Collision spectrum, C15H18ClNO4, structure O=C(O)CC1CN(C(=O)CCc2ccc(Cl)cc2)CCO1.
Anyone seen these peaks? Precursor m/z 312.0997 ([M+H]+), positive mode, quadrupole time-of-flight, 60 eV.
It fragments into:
77.039, 0.233 (C6H5+)
82.065, 0.065 (C5H8N+)
84.045, 0.026 (C4H6NO+)
85.029, 0.063 (C4H5O2+)
86.060, 0.424 (C4H8NO+)
89.039, 0.150 (C7H5+)
99.000, 0.047
100.076, 0.036 (C5H10NO+)
103.055, 0.632 (C8H7+)
110.061, 0.022 (C6H8NO+)
125.016, 1.000 (C7H6Cl+)
128.071, 0.027 (C6H10NO2+)
139.032, 0.188 (C8H8Cl+)
Collision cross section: 170.3
